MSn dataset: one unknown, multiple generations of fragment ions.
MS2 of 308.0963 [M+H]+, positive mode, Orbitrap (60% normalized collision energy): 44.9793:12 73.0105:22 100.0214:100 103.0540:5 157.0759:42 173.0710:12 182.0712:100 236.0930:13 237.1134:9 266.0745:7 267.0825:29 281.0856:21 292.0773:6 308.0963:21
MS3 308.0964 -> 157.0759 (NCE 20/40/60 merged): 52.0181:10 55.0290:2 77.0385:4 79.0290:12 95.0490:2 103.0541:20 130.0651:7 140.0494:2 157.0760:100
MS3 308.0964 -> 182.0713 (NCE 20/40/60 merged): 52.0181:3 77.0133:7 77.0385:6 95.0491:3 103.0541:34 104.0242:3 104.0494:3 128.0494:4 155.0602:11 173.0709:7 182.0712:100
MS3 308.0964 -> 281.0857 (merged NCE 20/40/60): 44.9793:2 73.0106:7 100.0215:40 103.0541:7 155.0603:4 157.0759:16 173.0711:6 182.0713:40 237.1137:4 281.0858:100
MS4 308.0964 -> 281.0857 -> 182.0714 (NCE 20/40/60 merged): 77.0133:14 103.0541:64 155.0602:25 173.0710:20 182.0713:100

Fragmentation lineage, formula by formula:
C16H14N5S+ -(CHN)-> C15H13N4S+
{"formula": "C16H13N5S", "smiles": "Cc1csc(-c2c(N)nn3c(-c4ccccc4)ccnc23)n1", "name": "3-(4-methyl-1,3-thiazol-2-yl)-7-phenylpyrazolo[1,5-a]pyrimidin-2-amine"}
